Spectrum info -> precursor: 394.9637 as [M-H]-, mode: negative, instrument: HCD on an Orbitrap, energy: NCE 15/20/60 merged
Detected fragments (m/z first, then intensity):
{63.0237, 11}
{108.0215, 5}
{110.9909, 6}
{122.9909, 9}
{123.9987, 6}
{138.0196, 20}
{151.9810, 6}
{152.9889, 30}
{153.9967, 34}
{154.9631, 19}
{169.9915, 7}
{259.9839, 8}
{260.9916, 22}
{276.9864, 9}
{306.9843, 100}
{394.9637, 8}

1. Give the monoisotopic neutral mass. 395.9722
2. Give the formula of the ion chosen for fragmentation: C14H7N2O8S2-
3. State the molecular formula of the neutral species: C14H8N2O8S2
4. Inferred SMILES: O=C(O)c1cc(SSc2ccc([N+](=O)[O-])c(C(=O)O)c2)ccc1[N+](=O)[O-]
